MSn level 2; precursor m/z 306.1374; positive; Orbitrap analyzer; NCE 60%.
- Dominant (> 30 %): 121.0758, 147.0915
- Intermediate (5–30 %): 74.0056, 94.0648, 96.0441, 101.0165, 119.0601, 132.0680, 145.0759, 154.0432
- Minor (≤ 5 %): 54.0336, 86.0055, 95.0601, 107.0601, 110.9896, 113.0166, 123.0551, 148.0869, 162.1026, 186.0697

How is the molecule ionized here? [M+H]+
Which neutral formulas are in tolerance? C13H21ClFN3O2 (-1.7 ppm), C16H20ClN3O (+2.1 ppm), C14H19N5OS (-3.0 ppm); 15 CHNOPSFCl formulas within 5 ppm
Top-ranked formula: C14H19N5OS
What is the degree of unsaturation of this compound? 8
Does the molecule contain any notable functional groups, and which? methoxy, pyridine, piperazine
Which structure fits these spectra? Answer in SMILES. n1ccccc1N1CCN(c2nc(CCOC)ns2)CC1
What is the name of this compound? 1-[3-(2-methoxyethyl)-1,2,4-thiadiazol-5-yl]-4-(pyridin-2-yl)piperazine
